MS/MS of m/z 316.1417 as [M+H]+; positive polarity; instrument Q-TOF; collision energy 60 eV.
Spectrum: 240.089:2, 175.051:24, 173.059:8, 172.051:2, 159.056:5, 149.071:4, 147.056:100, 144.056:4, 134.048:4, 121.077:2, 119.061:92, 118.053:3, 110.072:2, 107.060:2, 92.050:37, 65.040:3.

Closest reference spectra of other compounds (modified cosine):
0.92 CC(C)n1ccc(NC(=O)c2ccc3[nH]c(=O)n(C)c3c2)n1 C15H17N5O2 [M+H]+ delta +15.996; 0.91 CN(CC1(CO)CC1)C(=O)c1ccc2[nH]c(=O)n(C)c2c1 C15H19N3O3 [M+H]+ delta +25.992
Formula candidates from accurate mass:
C15H17N5O3 (+4.1 ppm), C11H23ClFN3O4 (-5.4 ppm), C14H21NO7 (+8.3 ppm); 36 CHNOPSFCl formulas within 10 ppm
Molecular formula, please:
C15H17N5O3
Substructures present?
amide, methoxy, benzene ring, imidazole, pyrazole
Please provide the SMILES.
COCCn1ccc(NC(=O)c2ccc3c(c2)[nH]c(=O)n3C)n1
